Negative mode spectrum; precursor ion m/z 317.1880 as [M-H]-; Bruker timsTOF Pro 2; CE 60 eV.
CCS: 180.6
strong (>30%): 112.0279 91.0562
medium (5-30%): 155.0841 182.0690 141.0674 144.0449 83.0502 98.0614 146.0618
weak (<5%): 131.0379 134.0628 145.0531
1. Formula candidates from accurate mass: C18H26N2O3 (+2.9 ppm), C12H27N6O2P (+6.2 ppm), C15H30N2O3S (-7.7 ppm), C11H23FN8O2 (+7.8 ppm); 18 CHNOPSFCl formulas within 10 ppm
2. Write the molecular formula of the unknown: C18H26N2O3
3. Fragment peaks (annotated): 182.0690 C8H10N2O3-; 155.0841 C7H11N2O2-; 146.0618 C9H8NO-; 144.0449 C9H6NO-; 141.0674 C6H9N2O2-; 98.0614 C5H8NO-; 91.0562 C7H7-; 83.0502 C5H7O-
4. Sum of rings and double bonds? 7
5. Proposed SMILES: N(CC(O)C1CC1)C(=O)C(NC(=O)c1ccccc1C)C(C)C
